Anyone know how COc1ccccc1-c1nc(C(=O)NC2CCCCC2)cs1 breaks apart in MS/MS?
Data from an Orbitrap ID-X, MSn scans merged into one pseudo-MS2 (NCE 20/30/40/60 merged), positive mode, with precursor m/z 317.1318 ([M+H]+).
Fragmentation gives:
55.0542:8%
56.9793:15%
91.0542:19%
175.0087:8%
190.0321:19%
235.0537:26%
236.0377:100%
317.1320:30%
